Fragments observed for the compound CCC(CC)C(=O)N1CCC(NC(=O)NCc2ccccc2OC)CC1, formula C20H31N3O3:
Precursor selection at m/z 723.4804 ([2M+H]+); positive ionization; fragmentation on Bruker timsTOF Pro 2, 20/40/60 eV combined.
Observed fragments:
101.107 = 2 C5H13N2+ | 121.066 = 72 C8H9O+ | 199.181 = 24 C11H23N2O+ | 225.160 = 5 C12H21N2O2+ | 362.244 = 100 C20H32N3O3+
Ion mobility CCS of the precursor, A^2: 275.7
